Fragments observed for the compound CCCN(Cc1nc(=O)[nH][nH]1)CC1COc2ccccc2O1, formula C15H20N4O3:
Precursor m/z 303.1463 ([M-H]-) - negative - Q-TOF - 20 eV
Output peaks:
97.028|5;108.022|4 C4H2N3O-;109.029|100 C6H5O2-;155.095|6 C6H11N4O-;193.110|22 C9H13N4O-;195.126|7 C9H15N4O-;303.146|59 C15H19N4O3-
CCS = 188.9
